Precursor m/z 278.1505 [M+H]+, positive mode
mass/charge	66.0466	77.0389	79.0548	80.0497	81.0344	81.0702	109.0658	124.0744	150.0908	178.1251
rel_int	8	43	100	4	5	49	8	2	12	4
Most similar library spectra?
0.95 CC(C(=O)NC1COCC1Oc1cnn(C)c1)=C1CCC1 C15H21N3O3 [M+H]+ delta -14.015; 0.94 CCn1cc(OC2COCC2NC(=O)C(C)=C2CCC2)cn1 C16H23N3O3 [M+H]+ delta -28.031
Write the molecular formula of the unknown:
C14H19N3O3
Determine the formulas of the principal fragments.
150.0908 C9H12NO+; 109.0658 C7H9O+; 81.0702 C6H9+; 79.0548 C6H7+; 77.0389 C6H5+
Putative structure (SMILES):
CC(C(=O)NC1COCC1Oc1cn[nH]c1)=C1CCC1
Which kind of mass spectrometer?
Bruker timsTOF Pro 2
CE:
60 eV
CCS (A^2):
161.8
